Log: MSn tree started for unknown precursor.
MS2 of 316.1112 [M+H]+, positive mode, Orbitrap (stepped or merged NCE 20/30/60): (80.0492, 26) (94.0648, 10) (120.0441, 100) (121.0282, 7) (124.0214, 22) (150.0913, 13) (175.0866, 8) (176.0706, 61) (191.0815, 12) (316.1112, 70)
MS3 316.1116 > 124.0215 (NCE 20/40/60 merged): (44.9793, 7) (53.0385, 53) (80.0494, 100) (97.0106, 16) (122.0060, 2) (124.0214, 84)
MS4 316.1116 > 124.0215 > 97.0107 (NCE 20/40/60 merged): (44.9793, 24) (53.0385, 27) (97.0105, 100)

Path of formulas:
C16H18N3O2S+ -(C10H12N2O2)-> C6H6NS+ -(CHN)-> C5H5S+
formula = C16H17N3O2S
smiles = N(=Cc1sccc1C)NC(=O)c1ccc(NC(=O)CC)cc1
